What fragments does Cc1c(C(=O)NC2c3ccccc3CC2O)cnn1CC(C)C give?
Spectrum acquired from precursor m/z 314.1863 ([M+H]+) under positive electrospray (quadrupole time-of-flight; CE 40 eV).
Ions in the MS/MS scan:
83.0609 21 C4H7N2+
91.0546 6 C7H7+
105.0708 26 C8H9+
109.0405 97 C5H5N2O+
115.0557 12 C9H7+
126.0672 51 C5H8N3O+
132.0817 17 C9H10N+
133.0658 100 C9H9O+
139.1234 3 C8H15N2+
165.1031 21 C9H13N2O+
182.1289 8 C9H16N3O+
258.1236 29 C14H16N3O2+
314.1868 4 C18H24N3O2+
CCS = 184.4
